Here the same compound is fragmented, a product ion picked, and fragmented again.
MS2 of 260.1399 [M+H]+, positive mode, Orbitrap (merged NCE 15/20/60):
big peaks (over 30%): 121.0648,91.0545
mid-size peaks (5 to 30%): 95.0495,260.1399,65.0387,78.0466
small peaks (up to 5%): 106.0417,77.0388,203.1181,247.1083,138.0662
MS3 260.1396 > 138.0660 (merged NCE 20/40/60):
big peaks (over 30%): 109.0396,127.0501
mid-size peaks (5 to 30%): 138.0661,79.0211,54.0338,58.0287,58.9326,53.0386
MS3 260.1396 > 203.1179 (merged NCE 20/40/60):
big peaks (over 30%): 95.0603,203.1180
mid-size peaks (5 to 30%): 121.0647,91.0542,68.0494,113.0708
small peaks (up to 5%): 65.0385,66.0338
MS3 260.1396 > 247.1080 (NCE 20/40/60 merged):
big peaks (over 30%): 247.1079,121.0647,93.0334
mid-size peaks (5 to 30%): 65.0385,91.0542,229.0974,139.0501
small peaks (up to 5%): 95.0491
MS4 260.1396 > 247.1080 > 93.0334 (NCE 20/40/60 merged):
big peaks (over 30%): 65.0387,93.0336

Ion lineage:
C14H18N3O2+ -(C8H10O)-> C6H8N3O+
C14H18N3O2+ -(C2H3NO)-> C12H15N2O+
Q: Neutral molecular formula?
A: C14H17N3O2
Q: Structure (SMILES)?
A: COc1cccc(CN(C)C(=O)c2[nH]ncc2C)c1
